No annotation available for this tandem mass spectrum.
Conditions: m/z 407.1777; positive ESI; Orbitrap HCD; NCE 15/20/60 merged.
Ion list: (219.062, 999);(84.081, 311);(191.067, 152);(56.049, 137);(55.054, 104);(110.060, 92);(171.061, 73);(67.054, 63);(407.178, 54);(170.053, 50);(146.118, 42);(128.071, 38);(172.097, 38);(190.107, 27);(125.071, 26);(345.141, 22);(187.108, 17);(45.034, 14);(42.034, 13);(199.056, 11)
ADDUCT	[M+H]+
NEUTRAL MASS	406.1704
FRAGMENTS	219.062 C13H9F2O+; 191.067 C12H9F2+; 84.081 C5H10N+
DIAGNOSTIC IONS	84.081 = tetrahydropyridinium (piperidine type)
FORMULA	C21H24F2N2O4
GROUPS	alcohol, urea, benzene ring, piperidine, aryl fluoride
SMILES	O=C(NCc1ccc(Oc2ccccc2F)c(F)c1)N1CCC(OCCO)CC1
